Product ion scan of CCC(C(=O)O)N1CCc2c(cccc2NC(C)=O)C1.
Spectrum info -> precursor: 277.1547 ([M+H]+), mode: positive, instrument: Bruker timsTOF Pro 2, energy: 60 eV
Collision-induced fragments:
intense (>30%): m/z 115.0551 117.0580 132.0814
moderate (5-30%): m/z 77.0392 103.0549 105.0708 119.0738 120.0813 130.0658 131.0734
faint (<5%): m/z 79.0556 89.0395 90.0475 91.0551 93.0581 145.0764
